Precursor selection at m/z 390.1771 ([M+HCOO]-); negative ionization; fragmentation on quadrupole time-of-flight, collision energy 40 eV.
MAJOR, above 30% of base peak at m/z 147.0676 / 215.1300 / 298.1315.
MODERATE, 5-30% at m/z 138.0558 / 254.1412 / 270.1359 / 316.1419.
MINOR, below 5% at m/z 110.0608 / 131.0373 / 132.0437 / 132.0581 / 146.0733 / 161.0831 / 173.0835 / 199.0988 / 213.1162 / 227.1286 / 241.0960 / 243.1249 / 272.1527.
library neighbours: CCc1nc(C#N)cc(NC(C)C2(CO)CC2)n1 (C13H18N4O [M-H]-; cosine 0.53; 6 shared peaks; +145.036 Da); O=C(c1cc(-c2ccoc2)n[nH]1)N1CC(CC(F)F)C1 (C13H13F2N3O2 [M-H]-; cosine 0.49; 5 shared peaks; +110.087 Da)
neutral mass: 345.1801
candidate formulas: C14H29F2NO4S (+1.0 ppm), C17H23N5O3 (-3.5 ppm), C14H24FN5O4 (-6.8 ppm); 35 CHNOPSFCl formulas within 10 ppm
formula: C17H23N5O3
smiles: CCOC(=O)CNC(=O)C1CCN(c2ccnc3c2cnn3C)CC1
